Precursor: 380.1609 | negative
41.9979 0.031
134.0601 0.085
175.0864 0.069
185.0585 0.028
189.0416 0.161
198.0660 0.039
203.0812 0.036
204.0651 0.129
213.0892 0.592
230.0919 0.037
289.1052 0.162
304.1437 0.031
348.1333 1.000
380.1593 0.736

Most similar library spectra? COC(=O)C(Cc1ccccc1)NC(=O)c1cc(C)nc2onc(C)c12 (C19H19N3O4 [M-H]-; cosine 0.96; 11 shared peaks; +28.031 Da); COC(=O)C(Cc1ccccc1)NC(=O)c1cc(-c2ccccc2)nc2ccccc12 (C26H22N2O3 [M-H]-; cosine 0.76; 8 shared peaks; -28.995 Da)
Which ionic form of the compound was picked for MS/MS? [M-H]-
Which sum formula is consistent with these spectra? C21H23N3O4
Which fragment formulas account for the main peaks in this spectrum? 348.1333 C20H18N3O3-; 289.1052 C14H15N3O4-; 230.0919 C12H12N3O2-; 204.0651 C11H10NO3-; 198.0660 C11H8N3O-; 189.0416 C10H7NO3-; 175.0864 C10H11N2O-; 134.0601 C8H8NO-
Fingerprint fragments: 41.9979 = cyanate
Structure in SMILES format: CC(C)c1cc(C(=O)NC(Cc2ccccc2)C(=O)OC)c2c(C)noc2n1
Name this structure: EiM08-20111
Instrument: Orbitrap ID-X
Collision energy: NCE 20%
